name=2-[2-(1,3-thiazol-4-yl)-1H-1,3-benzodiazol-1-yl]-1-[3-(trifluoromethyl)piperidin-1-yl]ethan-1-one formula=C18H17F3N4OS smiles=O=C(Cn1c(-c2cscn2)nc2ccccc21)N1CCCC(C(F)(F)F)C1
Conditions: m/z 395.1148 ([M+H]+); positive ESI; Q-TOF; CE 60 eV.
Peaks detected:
SMALL PEAKS (<5%):
102.034 [C7H4N+] 124.037 [C4H5F3N+] 181.064
MID-SIZE PEAKS (5-30%):
129.046 143.061 152.069 [C6H9F3N+] 166.084 [C7H11F3N+] 170.072
BIG PEAKS (>30%):
187.033 214.044 [C11H8N3S+]
